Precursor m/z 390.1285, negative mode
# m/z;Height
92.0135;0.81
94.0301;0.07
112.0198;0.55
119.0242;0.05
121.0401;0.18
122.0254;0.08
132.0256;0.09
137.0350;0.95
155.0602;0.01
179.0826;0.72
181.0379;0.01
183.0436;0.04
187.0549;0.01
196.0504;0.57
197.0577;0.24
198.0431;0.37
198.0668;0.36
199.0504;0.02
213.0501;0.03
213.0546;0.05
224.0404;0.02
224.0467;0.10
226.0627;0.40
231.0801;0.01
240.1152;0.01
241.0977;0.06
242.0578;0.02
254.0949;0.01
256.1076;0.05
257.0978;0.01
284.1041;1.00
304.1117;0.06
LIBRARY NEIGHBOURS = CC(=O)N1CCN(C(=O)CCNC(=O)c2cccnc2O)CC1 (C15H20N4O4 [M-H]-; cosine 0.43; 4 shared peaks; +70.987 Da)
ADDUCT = [M+HCOO]-
FORMULA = C15H18F3N3O3
FRAGMENTS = 284.1041 C15H14N3O3-, 198.0668 C11H8N3O-, 196.0504 C11H6N3O-, 179.0826 C9H11N2O2-, 137.0350 C6H5N2O2-, 121.0401 C6H5N2O-, 112.0198 C5H3FNO-, 92.0135 C5H2NO-
NAME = (3S,4S)-1-[2-(propan-2-yloxy)pyridine-3-carbonyl]-4-(trifluoromethyl)pyrrolidine-3-carboxamide
SMILES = CC(C)Oc1ncccc1C(=O)N1CC(C(N)=O)C(C(F)(F)F)C1
INSTRUMENT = Bruker timsTOF Pro 2
COLLISION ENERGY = 40 eV
CCS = 192.9
